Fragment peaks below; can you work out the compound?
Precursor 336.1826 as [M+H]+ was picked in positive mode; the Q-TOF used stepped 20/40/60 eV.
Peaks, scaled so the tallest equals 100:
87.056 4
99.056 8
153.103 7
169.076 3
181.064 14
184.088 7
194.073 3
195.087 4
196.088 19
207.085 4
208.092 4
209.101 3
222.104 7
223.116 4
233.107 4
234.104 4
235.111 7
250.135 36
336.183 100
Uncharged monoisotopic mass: 335.1746
Which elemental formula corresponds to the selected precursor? C19H22N5O+
Which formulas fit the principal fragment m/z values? 250.135 C16H16N3+, 196.088 C12H10N3+, 99.056 C4H7N2O+
Give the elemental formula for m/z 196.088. C12H10N3+
Seeing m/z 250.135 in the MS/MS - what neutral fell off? C3H6N2O
Neutral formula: C19H21N5O
What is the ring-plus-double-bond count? 12
Groups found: aniline nitrogen, nitrile, urea, benzene ring, pyridine, piperidine
Proposed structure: Cc1cccc2c(N3CCCC(N4CCNC4=O)C3)c(C#N)cnc12
What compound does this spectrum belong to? 8-methyl-4-[3-(2-oxoimidazolidin-1-yl)piperidin-1-yl]quinoline-3-carbonitrile
